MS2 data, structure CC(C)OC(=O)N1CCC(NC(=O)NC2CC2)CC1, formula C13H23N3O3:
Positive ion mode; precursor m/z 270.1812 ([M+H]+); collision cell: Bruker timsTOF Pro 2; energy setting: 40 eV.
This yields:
<peaks>
84.081 (100)
127.088 (41)
128.071 (34)
99.056 (8)
82.065 (3)
</peaks>
